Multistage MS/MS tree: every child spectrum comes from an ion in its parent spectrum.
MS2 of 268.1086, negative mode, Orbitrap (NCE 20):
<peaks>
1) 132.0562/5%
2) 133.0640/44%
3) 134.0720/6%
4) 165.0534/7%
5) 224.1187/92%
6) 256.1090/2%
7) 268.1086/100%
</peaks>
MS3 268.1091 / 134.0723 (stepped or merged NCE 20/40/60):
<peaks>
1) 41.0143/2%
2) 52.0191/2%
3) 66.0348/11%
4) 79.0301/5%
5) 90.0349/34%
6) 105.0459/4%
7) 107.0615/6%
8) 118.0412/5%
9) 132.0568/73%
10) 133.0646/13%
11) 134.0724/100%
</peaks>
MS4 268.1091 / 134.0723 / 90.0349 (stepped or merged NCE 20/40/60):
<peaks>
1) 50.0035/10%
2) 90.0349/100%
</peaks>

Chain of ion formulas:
C15H14N3O2-, minus C8H6O2 gives C7H8N3-, minus CH4N2 gives C6H4N-
- In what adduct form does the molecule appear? [M-H]-
- Molecular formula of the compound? C15H15N3O2
- Annotation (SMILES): O=C(O)c1cccc(CNc2ncnc3c2CCC3)c1
